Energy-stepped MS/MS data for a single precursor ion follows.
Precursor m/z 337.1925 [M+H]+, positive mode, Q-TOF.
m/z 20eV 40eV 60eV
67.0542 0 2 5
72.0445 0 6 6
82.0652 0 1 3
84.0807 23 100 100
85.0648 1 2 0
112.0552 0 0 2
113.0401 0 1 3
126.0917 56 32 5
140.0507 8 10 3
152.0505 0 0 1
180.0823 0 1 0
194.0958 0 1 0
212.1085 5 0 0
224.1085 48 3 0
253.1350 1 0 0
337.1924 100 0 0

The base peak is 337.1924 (C18H26FN2O3+) when the collision energy is low and 84.0807 (C5H10N+) when it is high.
{"fragments": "224.1085 C12H15FNO2+; 126.0917 C7H12NO+; 84.0807 C5H10N+", "formula": "C18H25FN2O3", "smiles": "CC(=O)N1CCC(Nc2cc(F)ccc2OCC2CCCO2)CC1"}
